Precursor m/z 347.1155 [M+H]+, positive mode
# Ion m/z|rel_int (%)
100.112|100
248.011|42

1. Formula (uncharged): C18H19ClN2O3
2. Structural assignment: N1(C(=O)c2cc(Cl)ccc2NC(=O)c2ccco2)CCC(C)CC1
3. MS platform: Orbitrap ID-X
4. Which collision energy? 20% (normalized)
